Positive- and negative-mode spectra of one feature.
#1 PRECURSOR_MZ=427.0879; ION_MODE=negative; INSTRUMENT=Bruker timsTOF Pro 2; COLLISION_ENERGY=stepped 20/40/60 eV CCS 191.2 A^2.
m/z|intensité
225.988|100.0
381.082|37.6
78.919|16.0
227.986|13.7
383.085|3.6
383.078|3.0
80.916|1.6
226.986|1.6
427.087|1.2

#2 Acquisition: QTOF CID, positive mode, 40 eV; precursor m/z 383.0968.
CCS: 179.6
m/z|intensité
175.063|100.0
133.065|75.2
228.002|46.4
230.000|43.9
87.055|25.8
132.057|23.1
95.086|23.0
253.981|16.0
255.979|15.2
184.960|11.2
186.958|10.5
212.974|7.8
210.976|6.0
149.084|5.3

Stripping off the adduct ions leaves 382.0897 from 427.0879 as [M+HCOO]-; 382.0895 from 383.0968 as [M+H]+.
From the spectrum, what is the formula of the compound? C17H23BrN2O3
Assigned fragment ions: from the [M+H]+ precursor, 228.002 C9H11BrNO+; 175.063 C10H9NO2+; 133.065 C9H9O+; 132.057 C9H8O+; 87.055 C3H7N2O+
Proposed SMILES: O=C(NC1CCCC1CCO)N1CCOc2cc(Br)ccc2C1
